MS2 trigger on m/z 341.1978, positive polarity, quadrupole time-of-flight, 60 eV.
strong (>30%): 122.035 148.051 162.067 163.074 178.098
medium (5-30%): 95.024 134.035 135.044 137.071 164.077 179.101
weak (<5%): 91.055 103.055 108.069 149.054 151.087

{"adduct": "[M+H]+", "neutral_mass": "340.1899", "precursor_ion": "C19H25N4O2+", "fragments": "178.098 C9H12N3O+; 162.067 C8H8N3O+; 151.087 C8H11N2O+; 148.051 C7H6N3O+; 134.035 C6H4N3O+; 122.035 C5H4N3O+; 95.024 C4H3N2O+", "diagnostic_ions": "91.055 = benzyl/tropylium", "formula": "C19H24N4O2", "rdbe": "10", "groups": "urea; benzene ring; morpholine; pyrimidine", "smiles": "CC(C)(C)c1ncc(NC(=O)N2CCOC(c3ccccc3)C2)cn1"}
